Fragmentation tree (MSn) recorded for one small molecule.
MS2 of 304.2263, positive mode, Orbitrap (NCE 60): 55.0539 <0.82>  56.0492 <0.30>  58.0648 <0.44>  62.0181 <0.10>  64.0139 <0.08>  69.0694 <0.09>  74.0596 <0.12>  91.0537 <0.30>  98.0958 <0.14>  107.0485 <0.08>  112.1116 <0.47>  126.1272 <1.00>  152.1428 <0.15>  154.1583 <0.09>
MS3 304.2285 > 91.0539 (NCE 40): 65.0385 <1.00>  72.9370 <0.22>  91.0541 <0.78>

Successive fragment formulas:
C19H30NO2+ -(C12H23NO2)-> C7H7+
{"adduct": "[M+H]+", "formula": "C19H29NO2", "smiles": "C(Oc1ccccc1CC=C)C(O)CN1C(C)CCCC1C"}
